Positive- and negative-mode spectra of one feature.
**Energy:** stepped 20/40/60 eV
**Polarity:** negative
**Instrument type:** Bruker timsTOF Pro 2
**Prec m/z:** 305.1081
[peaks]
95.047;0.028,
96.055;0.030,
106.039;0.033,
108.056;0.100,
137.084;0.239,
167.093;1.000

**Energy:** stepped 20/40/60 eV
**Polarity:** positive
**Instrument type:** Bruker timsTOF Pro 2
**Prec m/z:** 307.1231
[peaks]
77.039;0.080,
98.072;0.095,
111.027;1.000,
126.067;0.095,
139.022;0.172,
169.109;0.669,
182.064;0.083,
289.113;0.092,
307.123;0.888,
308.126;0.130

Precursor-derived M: 306.1154 from 305.1081 as [M-H]-; 306.1158 from 307.1231 as [M+H]+.
Formula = C14H18N4O2S
Fragments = from the [M-H]- precursor, 167.093 C7H11N4O-; 137.084 C6H9N4-; 108.056 C5H6N3-
Smiles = Cc1n[nH]c(C2CN(C(=O)C(C)c3cccs3)CCO2)n1
Name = 1-[2-(3-methyl-1H-1,2,4-triazol-5-yl)morpholin-4-yl]-2-(thiophen-2-yl)propan-1-one
